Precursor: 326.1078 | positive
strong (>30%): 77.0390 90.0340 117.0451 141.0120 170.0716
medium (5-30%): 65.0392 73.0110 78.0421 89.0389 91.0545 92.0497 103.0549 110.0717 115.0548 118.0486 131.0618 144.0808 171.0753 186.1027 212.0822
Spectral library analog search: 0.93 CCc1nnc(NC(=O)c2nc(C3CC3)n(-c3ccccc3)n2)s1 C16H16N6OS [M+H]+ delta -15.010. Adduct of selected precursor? [M+H]+. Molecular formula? C16H15N5OS. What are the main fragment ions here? 170.0716 C10H8N3+, 141.0120 C5H5N2OS+, 77.0390 C6H5+. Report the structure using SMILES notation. Cc1cnc(NC(=O)c2nc(C3CC3)n(-c3ccccc3)n2)s1. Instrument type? Bruker timsTOF Pro 2. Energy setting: 60 eV. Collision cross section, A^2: 181.9.
